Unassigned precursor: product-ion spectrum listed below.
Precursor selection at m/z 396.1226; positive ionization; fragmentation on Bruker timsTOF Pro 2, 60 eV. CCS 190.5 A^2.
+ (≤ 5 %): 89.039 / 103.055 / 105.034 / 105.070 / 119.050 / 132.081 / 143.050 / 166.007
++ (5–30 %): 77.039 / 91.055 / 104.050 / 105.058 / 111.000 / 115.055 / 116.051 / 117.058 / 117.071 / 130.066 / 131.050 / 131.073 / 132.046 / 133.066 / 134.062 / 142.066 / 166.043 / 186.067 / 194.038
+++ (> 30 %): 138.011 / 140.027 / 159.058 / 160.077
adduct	[M+H]+
neutral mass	395.1149
precursor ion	C20H19ClN5O2+
fragments	194.038 C10H9ClNO+; 160.077 C10H10NO+; 140.027 C7H7ClN+; 138.011 C7H5ClN+; 132.046 C8H6NO+; 131.073 C9H9N+; 130.066 C9H8N+; 116.051 C8H6N+
diagnostic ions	91.055 = benzyl/tropylium
formula	C20H18ClN5O2
rdbe	14
groups	amide, lactam, benzene ring, aryl chloride
smiles	c1cc(N2CCC(NC(=O)c3ccccc3Cn3cncn3)C2=O)ccc1Cl
name	N-[1-(4-chlorophenyl)-2-oxopyrrolidin-3-yl]-2-[(1H-1,2,4-triazol-1-yl)methyl]benzamide
